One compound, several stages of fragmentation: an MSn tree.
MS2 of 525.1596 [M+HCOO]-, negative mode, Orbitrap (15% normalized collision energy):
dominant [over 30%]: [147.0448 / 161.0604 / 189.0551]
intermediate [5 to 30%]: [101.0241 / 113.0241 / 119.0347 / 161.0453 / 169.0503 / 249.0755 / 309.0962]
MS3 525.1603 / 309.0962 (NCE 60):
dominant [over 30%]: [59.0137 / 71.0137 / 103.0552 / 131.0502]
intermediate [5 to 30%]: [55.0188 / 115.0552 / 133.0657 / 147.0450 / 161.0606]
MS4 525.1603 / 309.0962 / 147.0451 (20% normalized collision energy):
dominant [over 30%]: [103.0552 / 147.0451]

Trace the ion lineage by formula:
C24H29O13-, minus C9H12O6 gives C15H17O7-, minus C6H10O5 gives C9H7O2-
What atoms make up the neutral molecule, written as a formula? C23H28O11
What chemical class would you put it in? Fatty Acyls / Fatty acyl glycosides
Structure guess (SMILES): COC(=O)C1=CC(O)C(O)C(OC2OC(COC(=O)C=Cc3ccccc3)C(O)C(O)C2O)C1
